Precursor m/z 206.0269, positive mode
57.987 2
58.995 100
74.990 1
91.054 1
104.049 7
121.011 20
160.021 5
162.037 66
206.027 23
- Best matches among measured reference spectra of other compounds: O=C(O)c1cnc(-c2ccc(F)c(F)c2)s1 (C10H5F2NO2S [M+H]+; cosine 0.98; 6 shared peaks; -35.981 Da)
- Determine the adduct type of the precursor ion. [M+H]+
- Monoisotopic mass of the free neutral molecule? 205.0197
- what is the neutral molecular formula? C10H7NO2S
- Losses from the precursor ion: CO2 (carbon dioxide) to 162.037; CH2O2 (formic acid (or H2O + CO)) to 160.021
- Putative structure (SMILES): O=C(O)c1cnc(-c2ccccc2)s1
- Which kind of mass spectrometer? Orbitrap ID-X
- Collision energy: NCE 45%
